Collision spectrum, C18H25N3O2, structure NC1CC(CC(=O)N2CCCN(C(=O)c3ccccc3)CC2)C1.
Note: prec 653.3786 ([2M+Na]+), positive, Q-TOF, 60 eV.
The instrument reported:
338.184 -> I=0.280 C18H25N3NaO2+,
299.176 -> I=0.829 C18H23N2O2+,
205.134 -> I=1.000 C12H17N2O+,
162.092 -> I=0.210 C10H12NO+,
119.050 -> I=0.143 C8H7O+,
105.034 -> I=0.379 C7H5O+,
95.050 -> I=0.124 C6H7O+
CCS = 251.9
